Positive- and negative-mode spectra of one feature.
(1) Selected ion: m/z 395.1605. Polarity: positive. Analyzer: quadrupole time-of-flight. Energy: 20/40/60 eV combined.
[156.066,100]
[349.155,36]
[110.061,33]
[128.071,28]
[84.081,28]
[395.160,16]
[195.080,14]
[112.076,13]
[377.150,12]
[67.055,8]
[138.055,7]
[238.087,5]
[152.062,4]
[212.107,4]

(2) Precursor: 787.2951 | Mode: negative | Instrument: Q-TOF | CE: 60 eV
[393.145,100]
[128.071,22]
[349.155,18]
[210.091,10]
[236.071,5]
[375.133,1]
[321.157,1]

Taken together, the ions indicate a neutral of 394.1532 from 395.1605 as [M+H]+; 394.1512 from 787.2951 as [2M-H]-.
{"formula": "C22H22N2O5", "fragments": "from the [M+H]+ precursor, 349.155 C21H21N2O3+, 156.066 C7H10NO3+, 128.071 C6H10NO2+, 110.061 C6H8NO+, 84.081 C5H10N+", "smiles": "O=C(Nc1cccc(-c2ccc3c(c2)CCO3)c1)C(=O)N1CCC(C(=O)O)CC1"}
